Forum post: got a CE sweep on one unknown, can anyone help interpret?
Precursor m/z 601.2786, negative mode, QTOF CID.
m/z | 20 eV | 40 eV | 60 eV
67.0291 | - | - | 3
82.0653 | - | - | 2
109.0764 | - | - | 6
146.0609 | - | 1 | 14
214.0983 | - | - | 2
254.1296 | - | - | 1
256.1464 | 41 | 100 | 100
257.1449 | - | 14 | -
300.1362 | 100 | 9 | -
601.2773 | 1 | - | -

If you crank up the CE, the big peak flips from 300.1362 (C16H18N3O3-) to 256.1464 (C15H18N3O-).
What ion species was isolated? [2M-H]-
Fragment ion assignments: 300.1362 C16H18N3O3-; 256.1464 C15H18N3O-; 146.0609 C9H8NO-
Formula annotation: C16H19N3O3
Best-matching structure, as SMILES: CCCn1nccc1C(=O)Nc1cccc(C(C)C(=O)O)c1
